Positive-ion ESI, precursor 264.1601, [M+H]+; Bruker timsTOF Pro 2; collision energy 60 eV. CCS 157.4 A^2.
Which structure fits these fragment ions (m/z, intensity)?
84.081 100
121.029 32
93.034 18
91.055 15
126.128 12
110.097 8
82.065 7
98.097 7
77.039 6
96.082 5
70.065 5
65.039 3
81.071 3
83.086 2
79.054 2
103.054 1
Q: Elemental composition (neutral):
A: C15H21NO3
Q: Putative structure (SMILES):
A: C1(C)CCCCN1CCOc1ccccc1C(=O)O
Q: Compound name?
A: 2-[2-(2-methylpiperidin-1-yl)ethoxy]benzoic acid
